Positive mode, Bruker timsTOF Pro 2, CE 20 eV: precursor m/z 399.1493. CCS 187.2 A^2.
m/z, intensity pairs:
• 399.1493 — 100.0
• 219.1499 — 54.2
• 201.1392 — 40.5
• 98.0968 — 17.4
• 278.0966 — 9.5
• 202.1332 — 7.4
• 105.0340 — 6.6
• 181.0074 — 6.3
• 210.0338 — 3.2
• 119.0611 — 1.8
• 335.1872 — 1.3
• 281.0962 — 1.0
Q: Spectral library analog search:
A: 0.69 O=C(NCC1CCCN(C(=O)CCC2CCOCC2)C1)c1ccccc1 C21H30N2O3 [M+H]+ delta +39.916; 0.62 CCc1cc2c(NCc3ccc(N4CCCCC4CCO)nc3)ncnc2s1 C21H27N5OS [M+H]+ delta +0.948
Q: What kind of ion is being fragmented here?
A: [M+H]+
Q: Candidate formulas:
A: C20H22N4O3S (+1.9 ppm), C18H27N2O4PS (-2.2 ppm), C12H18F4N8O3 (-4.5 ppm), C14H27FN4O4S2 (-9.4 ppm); 143 CHNOPSFCl formulas within 10 ppm
Q: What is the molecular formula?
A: C20H22N4O3S
Q: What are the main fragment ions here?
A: 278.0966 C13H16N3O2S+, 219.1499 C13H19N2O+, 201.1392 C13H17N2+, 105.0340 C7H5O+, 98.0968 C6H12N+
Q: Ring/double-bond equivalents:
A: 12
Q: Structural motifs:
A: amide, sulfonamide, benzene ring, pyridine, piperidine
Q: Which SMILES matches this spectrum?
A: O=C(NCC1CCCCN1S(=O)(=O)c1c[nH]c2ncccc12)c1ccccc1
